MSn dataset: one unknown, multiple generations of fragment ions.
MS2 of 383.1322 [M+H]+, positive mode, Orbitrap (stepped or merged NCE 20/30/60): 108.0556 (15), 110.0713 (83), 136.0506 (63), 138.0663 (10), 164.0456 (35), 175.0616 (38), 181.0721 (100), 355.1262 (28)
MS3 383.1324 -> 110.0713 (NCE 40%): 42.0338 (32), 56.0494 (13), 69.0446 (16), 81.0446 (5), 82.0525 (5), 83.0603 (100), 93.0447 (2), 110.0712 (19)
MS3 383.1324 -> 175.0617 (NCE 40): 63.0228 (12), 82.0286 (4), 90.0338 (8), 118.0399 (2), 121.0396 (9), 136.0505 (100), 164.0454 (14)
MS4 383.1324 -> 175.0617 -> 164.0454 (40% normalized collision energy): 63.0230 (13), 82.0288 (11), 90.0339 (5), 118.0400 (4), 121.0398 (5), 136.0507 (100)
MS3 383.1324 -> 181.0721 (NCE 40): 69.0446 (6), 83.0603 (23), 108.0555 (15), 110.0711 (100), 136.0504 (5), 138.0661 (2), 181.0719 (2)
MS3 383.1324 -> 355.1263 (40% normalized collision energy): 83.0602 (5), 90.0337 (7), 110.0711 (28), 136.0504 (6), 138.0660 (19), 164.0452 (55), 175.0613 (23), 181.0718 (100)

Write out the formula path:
C15H15N10O3+ -(C10H7N7O3)-> C5H8N3+
C15H15N10O3+ -(C7H8N6O2)-> C8H7N4O+
C15H15N10O3+ -(C8H6N6O)-> C7H9N4O2+
C15H15N10O3+ -(N2)-> C15H15N8O3+
{"formula": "C15H14N10O3", "smiles": "Cn1ccnc1C1(CNC(=O)c2ccc(-c3nn[nH]n3)cn2)NC(=O)NC1=O"}
